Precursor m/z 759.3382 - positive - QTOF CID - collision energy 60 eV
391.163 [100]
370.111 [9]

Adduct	[2M+Na]+
Formula	C21H24N2O4
Fragments	391.163 C21H24N2NaO4+
